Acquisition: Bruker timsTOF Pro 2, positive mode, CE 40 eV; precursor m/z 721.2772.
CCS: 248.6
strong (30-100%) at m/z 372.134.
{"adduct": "[2M+Na]+", "formula": "C17H20FN3O4", "precursor_ion": "C34H40F2N6NaO8+", "fragments": "372.134 C17H20FN3NaO4+"}
